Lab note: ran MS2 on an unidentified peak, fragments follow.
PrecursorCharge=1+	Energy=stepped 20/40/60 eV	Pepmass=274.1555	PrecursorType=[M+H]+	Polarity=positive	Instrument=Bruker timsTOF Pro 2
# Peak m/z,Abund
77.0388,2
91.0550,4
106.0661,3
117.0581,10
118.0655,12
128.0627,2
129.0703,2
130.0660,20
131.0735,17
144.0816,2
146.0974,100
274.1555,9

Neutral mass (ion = [M+H]+): 274.1555 - 1.0073 = 273.1482 Da.
12 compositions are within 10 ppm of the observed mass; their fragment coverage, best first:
C15H19N3O2 +1.8 ppm, 100%
C8H16FN9O +7.5 ppm, 100%
C8H19N9S -0.7 ppm, 17%
Fragment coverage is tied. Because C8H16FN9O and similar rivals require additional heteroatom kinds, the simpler C15H19N3O2 is chosen (+1.8 ppm; RDBE 8).
How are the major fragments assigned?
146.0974 C10H12N+, loss of C5H8N2O2
131.0735 C9H9N+, loss of C6H11N2O2
130.0660 C9H8N+, loss of C6H12N2O2
118.0655 C8H8N+, loss of C7H12N2O2
117.0581 C8H7N+, loss of C7H13N2O2
106.0661 C7H8N+, loss of C8H12N2O2
91.0550 C7H7+, loss of C8H13N3O2; benzyl/tropylium
Answer: 4-[2-(3-methyl-2,3-dihydro-1H-indol-1-yl)acetyl]piperazin-2-one; C15H19N3O2; CC1CN(CC(=O)N2CCNC(=O)C2)c2ccccc21
